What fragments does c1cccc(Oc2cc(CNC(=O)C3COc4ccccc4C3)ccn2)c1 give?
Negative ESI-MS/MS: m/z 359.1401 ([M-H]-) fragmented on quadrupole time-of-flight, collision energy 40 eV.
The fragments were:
MAJOR [>30%]: 133.0660 [C9H9O-]
MODERATE [5-30%]: 93.0346 [C6H5O-], 119.0507 [C8H7O-], 147.0455 [C9H7O2-]
MINOR [<5%]: 131.0509 [C9H7O-], 170.0609 [C11H8NO-]
Ion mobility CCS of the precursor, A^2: 195.9
